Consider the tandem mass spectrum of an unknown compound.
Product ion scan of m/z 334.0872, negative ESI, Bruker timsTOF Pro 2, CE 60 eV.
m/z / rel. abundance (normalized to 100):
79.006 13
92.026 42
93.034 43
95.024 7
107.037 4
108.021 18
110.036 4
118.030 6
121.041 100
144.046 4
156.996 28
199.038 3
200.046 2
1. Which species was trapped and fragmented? [M-H]-
2. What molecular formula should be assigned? C15H17N3O4S
3. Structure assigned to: 4-(cyclopentyloxy)-N-(6-hydroxypyridazin-3-yl)benzene-1-sulfonamide
4. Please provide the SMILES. C1CCC(Oc2ccc(S(=O)(=O)Nc3ccc(O)nn3)cc2)C1
